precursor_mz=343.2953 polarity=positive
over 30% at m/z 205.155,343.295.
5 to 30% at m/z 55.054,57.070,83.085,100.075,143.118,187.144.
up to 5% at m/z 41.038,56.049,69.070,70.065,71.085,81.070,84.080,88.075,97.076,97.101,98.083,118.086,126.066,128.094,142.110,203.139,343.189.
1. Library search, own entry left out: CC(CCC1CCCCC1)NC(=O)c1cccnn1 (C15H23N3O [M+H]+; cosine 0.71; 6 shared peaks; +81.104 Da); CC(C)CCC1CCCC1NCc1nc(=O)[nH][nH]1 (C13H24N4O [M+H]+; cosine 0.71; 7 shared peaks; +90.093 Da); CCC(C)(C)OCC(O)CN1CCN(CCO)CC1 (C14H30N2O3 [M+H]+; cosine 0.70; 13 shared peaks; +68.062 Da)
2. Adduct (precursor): [M+H]+
3. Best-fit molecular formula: C19H38N2O3
4. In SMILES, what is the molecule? CC(C)(C)C1CCC(OCC(O)CN2CCN(CCO)CC2)CC1
5. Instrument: Orbitrap ID-X
6. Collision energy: stepped or merged NCE 20/45/60
